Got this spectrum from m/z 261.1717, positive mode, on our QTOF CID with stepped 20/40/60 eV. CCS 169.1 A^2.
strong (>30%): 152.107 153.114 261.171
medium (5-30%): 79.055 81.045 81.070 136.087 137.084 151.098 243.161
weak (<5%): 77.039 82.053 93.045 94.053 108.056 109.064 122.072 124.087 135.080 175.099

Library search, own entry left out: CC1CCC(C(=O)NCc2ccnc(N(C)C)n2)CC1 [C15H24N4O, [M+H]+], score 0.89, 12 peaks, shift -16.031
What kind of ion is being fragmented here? [M+H]+
Anyone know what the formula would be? C14H20N4O
Exercise: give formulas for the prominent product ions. 243.161 C14H19N4+; 153.114 C7H13N4+; 151.098 C7H11N4+; 81.070 C6H9+; 81.045 C4H5N2+
Proposed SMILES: CN(C)c1nccc(CNC(=O)C2CC2C2CC2)n1
